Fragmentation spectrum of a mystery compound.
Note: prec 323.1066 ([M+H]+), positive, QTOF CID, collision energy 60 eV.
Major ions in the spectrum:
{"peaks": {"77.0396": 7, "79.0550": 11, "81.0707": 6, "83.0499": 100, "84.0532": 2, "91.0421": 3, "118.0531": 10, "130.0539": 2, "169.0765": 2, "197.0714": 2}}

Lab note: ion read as [M+H]+, so M = 323.1066 - 1.0073 = 322.0993 Da.
Taking C15H18N2O4S from the 68 candidates at 10 ppm (+1.8 ppm error, RDBE 8).
Interpreting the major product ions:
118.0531 C7H6N2+, loss of C8H13O4S
83.0499 C5H7O+, loss of C10H12N2O3S
81.0707 C6H9+, loss of C9H10N2O4S
79.0550 C6H7+, loss of C9H12N2O4S
77.0396 C6H5+, loss of C9H14N2O4S; phenyl
Our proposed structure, CS(=O)(=O)c1ccc(-c2noc(CC3CCOCC3)n2)cc1, matches the formula C15H18N2O4S.
